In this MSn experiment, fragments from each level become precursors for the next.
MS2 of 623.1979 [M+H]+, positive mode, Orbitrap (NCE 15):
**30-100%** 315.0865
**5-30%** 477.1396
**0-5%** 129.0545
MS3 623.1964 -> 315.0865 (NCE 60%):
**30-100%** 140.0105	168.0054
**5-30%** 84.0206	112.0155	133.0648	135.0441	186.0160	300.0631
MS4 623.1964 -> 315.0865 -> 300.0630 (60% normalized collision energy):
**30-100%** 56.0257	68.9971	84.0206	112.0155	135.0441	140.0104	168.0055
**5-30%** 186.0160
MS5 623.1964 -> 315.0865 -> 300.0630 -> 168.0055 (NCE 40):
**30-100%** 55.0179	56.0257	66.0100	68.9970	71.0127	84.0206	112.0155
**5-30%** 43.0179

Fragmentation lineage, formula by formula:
C29H35O15+ -(C12H20O9)-> C17H15O6+ -(CH3)-> C16H12O6+ -(C9H8O)-> C7H4O5+
formula	C29H34O15
class	Flavonoids / Flavonoid glycosides
smiles	COc1ccc(-c2cc(=O)c3c(O)c(OC)c(OC4OC(COC5OC(C)C(O)C(O)C5O)C(O)C(O)C4O)cc3o2)cc1
name	Pectolinarin
main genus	Cirsium
